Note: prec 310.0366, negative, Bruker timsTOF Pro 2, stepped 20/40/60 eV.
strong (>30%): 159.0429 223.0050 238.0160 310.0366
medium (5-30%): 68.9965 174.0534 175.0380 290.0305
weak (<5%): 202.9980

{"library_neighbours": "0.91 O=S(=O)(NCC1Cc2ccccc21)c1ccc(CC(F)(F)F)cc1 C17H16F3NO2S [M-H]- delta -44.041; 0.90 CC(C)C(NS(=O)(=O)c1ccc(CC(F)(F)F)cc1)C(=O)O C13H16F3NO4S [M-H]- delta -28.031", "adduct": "[M-H]-", "formula": "C11H12F3NO4S", "fragments": "290.0305 C11H10F2NO4S-; 238.0160 C8H7F3NO2S-; 223.0050 C8H6F3O2S-; 159.0429 C8H6F3-; 68.9965 CF3-", "rdbe": "5", "groups": "carboxylic acid, sulfonamide, benzene ring, trifluoromethyl", "smiles": "CC(NS(=O)(=O)c1ccc(CC(F)(F)F)cc1)C(=O)O"}
